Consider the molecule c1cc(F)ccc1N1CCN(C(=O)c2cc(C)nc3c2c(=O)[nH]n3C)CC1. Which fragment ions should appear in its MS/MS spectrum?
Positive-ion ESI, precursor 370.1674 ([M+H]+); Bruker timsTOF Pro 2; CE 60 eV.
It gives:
LARGE, above 30% of base peak | 105.045, 106.053, 107.061, 134.072 [C7H8N3+], 162.067 [C8H8N3O+], 189.077 [C9H9N4O+]
MEDIUM, 5-30% | 80.049 [C5H6N+], 92.051, 93.045 [C5H5N2+], 117.045, 133.063, 138.072 [C8H9FN+], 149.058, 161.082 [C8H9N4+], 174.054, 190.062 [C9H8N3O2+]
